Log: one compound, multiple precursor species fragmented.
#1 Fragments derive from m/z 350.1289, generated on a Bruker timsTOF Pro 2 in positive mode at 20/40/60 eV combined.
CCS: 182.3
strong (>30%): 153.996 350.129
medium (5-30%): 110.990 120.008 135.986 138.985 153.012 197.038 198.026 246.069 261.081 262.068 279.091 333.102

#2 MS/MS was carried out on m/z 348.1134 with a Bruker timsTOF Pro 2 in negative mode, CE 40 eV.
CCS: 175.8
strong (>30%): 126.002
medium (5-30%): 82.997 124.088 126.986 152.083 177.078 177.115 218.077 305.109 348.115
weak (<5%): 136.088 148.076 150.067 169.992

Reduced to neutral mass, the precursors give 349.1216 from 350.1289 as [M+H]+; 349.1207 from 348.1134 as [M-H]-.
Formula	C15H19N5O3S
Fragments	from the [M+H]+ precursor, 333.102 C15H17N4O3S+, 279.091 C12H15N4O2S+, 153.996 C6H4NO2S+, 135.986 C6H2NOS+, 110.990 C5H3OS+
Smiles	CC(C)c1n[nH]c(C2CN(C(=O)c3cc(C(N)=O)cs3)CCO2)n1
